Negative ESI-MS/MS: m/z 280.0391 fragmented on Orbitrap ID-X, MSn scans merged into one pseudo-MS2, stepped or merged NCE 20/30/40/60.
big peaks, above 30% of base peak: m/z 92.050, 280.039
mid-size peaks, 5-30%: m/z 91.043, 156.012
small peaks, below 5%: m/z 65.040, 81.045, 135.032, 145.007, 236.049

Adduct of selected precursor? [M-H]-. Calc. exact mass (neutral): 281.0470. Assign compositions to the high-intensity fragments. 156.012 C6H6NO2S-, 92.050 C6H6N-, 91.043 C6H5N-, 81.045 C4H5N2-. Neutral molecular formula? C11H11N3O4S. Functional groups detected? carboxylic acid, aniline nitrogen, sulfonamide, benzene ring, pyrazole. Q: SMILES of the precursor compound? c1cc(NS(=O)(=O)c2ccn(C)n2)cc(C(=O)O)c1.
